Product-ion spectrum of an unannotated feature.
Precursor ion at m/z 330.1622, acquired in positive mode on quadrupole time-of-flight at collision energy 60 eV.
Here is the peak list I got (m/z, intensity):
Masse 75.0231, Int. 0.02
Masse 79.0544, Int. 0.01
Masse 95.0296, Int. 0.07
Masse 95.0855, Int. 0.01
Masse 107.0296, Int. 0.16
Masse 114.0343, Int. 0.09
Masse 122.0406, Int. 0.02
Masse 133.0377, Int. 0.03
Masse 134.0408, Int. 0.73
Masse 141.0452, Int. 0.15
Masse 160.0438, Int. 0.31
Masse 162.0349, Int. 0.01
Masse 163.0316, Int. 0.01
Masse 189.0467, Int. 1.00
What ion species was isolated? [M+H]+
How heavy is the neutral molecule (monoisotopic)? 329.1540
Precursor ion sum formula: C18H21FN3O2+
Fragment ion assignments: 189.0467 C10H6FN2O+, 160.0438 C9H5FN2+, 141.0452 C9H5N2+
Q: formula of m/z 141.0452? C9H5N2+
Lost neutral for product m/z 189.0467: C8H15NO
Which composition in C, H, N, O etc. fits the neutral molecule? C18H20FN3O2
Degree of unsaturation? 10
What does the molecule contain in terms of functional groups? amide, alcohol, benzene ring, pyrrolidine, pyrazole, aryl fluoride
Structure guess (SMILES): C1CCC2CN(C(=O)c3ccn(-c4cccc(F)c4)n3)CC12CO
